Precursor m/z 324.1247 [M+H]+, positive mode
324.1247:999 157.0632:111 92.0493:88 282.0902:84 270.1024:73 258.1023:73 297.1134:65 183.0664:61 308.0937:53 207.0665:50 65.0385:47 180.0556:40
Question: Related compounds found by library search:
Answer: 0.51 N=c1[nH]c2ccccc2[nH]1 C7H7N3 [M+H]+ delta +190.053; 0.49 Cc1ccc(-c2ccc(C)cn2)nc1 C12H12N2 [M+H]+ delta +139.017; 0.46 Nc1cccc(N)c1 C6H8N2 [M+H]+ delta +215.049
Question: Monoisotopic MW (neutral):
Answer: 323.1171
Question: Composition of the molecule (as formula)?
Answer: C20H13N5
Question: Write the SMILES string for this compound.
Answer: Cc1ccc(-c2c(C#N)c(N)n3c(nc4ccccc43)c2C#N)cc1
Question: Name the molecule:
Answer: iFSP1
Question: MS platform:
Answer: Orbitrap ID-X
Question: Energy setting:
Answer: NCE 15/20/60 merged
